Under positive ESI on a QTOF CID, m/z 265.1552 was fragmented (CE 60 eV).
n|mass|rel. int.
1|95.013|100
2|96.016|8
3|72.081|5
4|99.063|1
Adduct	[M+H]+
Neutral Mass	264.1474
Candidate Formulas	C7H20N8OS (-0.6 ppm), C14H20N2O3 (+2.0 ppm), C7H17FN8O2 (+7.8 ppm); 12 CHNOPSFCl formulas within 10 ppm
Formula	C14H20N2O3
Fragments	95.013 C5H3O2+; 72.081 C4H10N+
Smiles	CC(C)C(NC(=O)c1ccco1)C(=O)N1CCCC1
